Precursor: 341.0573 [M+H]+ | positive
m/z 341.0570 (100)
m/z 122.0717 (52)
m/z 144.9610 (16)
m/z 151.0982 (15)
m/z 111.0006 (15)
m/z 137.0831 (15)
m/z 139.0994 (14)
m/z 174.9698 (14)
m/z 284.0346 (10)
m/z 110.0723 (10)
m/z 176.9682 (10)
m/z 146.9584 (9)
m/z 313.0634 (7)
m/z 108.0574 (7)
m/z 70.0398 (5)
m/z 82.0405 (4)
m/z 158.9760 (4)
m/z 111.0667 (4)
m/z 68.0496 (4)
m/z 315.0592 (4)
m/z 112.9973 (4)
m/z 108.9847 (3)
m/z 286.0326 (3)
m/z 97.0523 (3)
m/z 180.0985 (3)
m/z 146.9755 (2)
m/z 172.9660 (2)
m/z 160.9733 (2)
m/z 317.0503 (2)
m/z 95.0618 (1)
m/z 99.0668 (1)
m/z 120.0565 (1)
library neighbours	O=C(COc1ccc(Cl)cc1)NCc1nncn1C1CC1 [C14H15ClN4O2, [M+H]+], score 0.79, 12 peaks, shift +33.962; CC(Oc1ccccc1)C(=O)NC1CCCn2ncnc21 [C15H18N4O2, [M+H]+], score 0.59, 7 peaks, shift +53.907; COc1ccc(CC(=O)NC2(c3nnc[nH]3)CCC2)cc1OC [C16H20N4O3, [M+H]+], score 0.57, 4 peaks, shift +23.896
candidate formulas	C11H14ClF5O4 (-0.2 ppm), C9H17Cl2F3N4S (-0.8 ppm), C14H14Cl2N4O2 (+1.9 ppm), C9H13FN4O7S (+3.3 ppm), C10H10Cl2N10 (+9.8 ppm); 130 CHNOPSFCl formulas within 10 ppm
formula	C14H14Cl2N4O2
smiles	O=C(COc1cc(Cl)cc(Cl)c1)NCc1nncn1C1CC1
instrument	Bruker timsTOF Pro 2
collision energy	stepped 20/40/60 eV
ccs	173.8
